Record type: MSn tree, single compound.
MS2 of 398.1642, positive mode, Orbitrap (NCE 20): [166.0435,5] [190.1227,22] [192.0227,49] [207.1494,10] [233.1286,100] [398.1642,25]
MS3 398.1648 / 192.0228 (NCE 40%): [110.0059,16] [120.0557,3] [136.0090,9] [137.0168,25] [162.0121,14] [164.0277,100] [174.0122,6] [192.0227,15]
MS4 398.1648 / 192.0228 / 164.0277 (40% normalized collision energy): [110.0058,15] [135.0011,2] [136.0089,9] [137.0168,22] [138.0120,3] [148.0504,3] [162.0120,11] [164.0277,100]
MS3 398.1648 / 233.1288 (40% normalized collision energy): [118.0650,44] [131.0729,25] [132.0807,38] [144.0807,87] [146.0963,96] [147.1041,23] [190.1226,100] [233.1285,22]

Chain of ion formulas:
C20H24N5O2S+, minus C12H18N2O gives C8H6N3OS+, minus CO gives C7H6N3S+
C20H24N5O2S+, minus C7H7N3S gives C13H17N2O2+
{"adduct": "[M+H]+", "formula": "C20H23N5O2S", "smiles": "C(CNC(=O)c1sc2nccnc2c1NC)c1ccccc1N1CCOCC1"}
